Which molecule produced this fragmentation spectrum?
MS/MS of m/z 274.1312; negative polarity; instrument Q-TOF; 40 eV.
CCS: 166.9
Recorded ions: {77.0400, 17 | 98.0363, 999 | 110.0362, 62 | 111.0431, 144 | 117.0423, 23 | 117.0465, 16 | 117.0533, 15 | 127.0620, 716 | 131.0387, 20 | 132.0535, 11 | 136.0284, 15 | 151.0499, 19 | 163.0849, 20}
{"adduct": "[M-H]-", "formula": "C13H17N5O2", "smiles": "CC(NC(=O)NCc1n[nH]c(=O)n1C)c1ccccc1"}
